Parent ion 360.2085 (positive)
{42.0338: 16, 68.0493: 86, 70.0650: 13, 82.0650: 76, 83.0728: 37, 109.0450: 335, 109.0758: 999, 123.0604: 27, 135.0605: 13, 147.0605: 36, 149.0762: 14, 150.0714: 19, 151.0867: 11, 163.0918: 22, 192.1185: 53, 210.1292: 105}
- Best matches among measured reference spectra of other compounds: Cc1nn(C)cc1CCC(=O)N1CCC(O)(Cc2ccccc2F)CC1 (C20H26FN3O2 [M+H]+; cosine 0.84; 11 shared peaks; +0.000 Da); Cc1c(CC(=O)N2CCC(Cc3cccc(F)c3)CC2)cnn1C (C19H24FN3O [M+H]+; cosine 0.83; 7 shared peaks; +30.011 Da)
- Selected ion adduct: [M+H]+
- Identify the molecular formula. C20H26FN3O2
- Neutral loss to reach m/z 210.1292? C8H10N2O
- Any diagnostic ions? 109.0450 = fluorobenzyl
- Groups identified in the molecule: amide, alcohol, benzene ring, pyrrolidine, pyrazole, aryl fluoride
- SMILES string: c1cc(F)ccc1CC1(CO)CCN(C(=O)CCc2c(C)n[nH]c2C)C1
- Instrument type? Orbitrap ID-X
- CE: NCE 60
